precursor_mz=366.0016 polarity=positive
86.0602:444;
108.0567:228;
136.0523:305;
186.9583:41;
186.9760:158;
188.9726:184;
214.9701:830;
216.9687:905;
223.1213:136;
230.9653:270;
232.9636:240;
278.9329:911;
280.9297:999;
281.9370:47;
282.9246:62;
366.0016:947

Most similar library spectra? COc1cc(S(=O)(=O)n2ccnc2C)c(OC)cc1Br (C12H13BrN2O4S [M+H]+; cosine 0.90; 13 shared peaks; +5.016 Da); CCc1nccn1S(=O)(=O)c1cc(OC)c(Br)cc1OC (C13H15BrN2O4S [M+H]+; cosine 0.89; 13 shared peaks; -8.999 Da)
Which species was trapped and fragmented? [M+H]+
Molecular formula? C12H16BrNO5S
Which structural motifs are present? methoxy; sulfonamide; benzene ring; morpholine; aryl bromide
Which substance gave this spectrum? 4-(4-bromo-2,5-dimethoxybenzenesulfonyl)morpholine
Annotation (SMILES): COc1cc(S(=O)(=O)N2CCOCC2)c(OC)cc1Br
MS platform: Bruker timsTOF Pro 2
CE: 20 eV
CCS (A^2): 168.5
